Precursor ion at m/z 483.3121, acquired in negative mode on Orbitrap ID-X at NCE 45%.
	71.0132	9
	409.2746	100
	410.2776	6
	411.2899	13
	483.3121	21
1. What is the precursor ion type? [M-H]-
2. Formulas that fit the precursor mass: C21H46F2N6S2 (+0.1 ppm), C30H44O5 (+1.0 ppm), C25H45ClF4N2 (-2.8 ppm); 41 CHNOPSFCl formulas within 5 ppm
3. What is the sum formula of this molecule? C30H44O5
4. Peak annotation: 411.2899 C27H39O3-; 409.2746 C27H37O3-; 71.0132 C3H3O2-
5. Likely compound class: Lipids and lipid-like molecules > Prenol lipids
6. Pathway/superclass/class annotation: Terpenoids; Triterpenoids; Lanostane, Tirucallane and Euphane triterpenoids
7. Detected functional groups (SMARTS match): carboxylic acid; alcohol; prenyl
8. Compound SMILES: C=C(C)C1CC=C2C(=CCC3(C)C(C(CCC=C(C)C)C(=O)O)C(O)CC23C)C1(C)CCC(=O)O
9. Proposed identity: Poricoic acid B
10. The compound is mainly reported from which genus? Wolfiporia
